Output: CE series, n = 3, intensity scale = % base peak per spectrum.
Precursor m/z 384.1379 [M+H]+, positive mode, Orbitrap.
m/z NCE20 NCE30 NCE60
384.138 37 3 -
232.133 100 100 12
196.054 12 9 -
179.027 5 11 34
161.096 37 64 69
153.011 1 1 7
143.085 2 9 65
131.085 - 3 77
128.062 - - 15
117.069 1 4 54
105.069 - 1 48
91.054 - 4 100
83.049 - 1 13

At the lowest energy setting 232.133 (C14H18NO2+) is the base peak; at the highest, 91.054 (C7H7+) is.
1. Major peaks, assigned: 232.133 C14H18NO2+; 196.054 C8H10N3OS+; 179.027 C8H7N2OS+; 161.096 C11H13O+; 143.085 C11H11+; 131.085 C10H11+; 128.062 C10H8+; 117.069 C9H9+
2. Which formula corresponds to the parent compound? C20H21N3O3S
3. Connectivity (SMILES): O=C(NCCn1cnc2ccsc2c1=O)C1(c2ccccc2)CCOCC1
